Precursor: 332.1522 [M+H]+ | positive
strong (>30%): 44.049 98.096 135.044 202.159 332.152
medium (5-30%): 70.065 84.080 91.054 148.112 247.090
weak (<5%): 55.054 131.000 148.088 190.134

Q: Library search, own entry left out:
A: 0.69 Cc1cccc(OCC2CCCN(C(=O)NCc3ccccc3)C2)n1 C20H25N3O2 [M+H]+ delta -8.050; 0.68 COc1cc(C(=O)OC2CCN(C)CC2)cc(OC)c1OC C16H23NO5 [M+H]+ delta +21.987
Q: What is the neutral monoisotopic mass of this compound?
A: 331.1451
Q: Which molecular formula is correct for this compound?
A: C18H22ClN3O
Q: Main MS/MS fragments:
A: 202.159 C14H20N+; 148.112 C10H14N+; 98.096 C6H12N+; 91.054 C7H7+; 84.080 C5H10N+; 70.065 C4H8N+; 55.054 C4H7+; 44.049 C2H6N+
Q: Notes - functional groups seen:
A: tertiary amine; benzene ring; piperidine; pyrimidine; aryl chloride
Q: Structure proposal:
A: Clc1cnc(OC2CCN(CCCc3ccccc3)CC2)nc1
Q: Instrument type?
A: Orbitrap ID-X
Q: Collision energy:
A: NCE 45
